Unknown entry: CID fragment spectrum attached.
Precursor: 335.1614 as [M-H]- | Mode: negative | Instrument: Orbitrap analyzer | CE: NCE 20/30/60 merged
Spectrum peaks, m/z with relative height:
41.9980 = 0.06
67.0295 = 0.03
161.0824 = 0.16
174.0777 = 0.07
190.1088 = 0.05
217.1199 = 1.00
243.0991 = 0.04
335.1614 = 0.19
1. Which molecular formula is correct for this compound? C18H20N6O
2. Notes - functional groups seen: amide, aniline nitrogen, benzene ring, pyrazole, pyrimidine
3. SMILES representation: Cc1nc(NCCNC(=O)Cc2ccccc2)cc(-n2cccn2)n1
